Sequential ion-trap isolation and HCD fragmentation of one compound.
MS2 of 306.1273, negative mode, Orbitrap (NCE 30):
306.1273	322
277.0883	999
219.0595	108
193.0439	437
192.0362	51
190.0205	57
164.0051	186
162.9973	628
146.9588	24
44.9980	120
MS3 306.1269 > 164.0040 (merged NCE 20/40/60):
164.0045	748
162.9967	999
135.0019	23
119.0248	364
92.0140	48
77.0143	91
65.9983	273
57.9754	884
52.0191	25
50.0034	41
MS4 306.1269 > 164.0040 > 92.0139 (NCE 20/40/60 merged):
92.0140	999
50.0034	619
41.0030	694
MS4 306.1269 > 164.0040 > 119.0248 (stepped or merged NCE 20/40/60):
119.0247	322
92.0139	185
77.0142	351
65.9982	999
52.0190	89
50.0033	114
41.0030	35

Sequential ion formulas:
C15H20N3O2S- -(C8H16NO)-> C7H4N2OS- -(CHS)-> C6H3N2O-
{"adduct": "[M-H]-", "formula": "C15H21N3O2S", "class": "Organoheterocyclic compounds > Benzimidazoles", "smiles": "N1(CCSc2nc3ccc(OCC)cc3[nH]2)CCOCC1", "name": "Fabomotizole"}
